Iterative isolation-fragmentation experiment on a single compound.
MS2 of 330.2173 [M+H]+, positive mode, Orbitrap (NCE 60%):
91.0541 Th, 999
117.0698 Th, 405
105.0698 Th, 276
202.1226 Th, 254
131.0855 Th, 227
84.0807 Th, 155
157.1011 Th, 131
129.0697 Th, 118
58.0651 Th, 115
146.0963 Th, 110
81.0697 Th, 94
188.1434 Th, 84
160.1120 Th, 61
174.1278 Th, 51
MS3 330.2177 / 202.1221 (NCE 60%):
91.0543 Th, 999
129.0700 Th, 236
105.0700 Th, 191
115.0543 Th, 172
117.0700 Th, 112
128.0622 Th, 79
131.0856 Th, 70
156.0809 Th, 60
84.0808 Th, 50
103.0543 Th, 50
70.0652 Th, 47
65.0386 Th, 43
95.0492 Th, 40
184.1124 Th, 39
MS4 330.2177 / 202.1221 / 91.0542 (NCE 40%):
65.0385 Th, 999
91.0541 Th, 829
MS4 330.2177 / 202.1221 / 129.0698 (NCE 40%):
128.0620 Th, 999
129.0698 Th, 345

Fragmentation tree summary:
C19H28N3O2+, minus C6H12N2O gives C13H16NO+, minus C6H9NO gives C7H7+
C19H28N3O2+, minus C6H12N2O gives C13H16NO+, minus C3H7NO gives C10H9+
Top-ranked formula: C19H27N3O2
Report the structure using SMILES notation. NC(=O)N1CCCC(C(=O)N2CCCC(c3ccccc3)CC2)C1
